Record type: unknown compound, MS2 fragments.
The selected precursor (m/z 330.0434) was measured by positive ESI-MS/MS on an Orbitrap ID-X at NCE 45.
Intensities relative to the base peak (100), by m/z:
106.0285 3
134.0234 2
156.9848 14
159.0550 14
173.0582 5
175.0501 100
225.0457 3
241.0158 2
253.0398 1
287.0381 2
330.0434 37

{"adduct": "[M+H]+", "fragments": "173.0582 C9H7N3O+", "formula": "C16H9ClFN3O2", "smiles": "Cc1nc2cc(-c3noc(-c4c(F)cccc4Cl)n3)ccc2o1"}
